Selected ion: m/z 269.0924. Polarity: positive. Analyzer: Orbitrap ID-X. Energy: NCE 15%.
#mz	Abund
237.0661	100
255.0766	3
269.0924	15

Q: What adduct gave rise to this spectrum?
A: [M+H]+
Q: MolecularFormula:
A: C15H12N2O3
Q: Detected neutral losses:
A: CH4O (methanol) to 237.0661
Q: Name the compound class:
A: Isoquinolones and derivatives
Q: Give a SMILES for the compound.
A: COC(=O)c1[nH]c(=O)c2ccccc2c1-c1ccc[nH]1
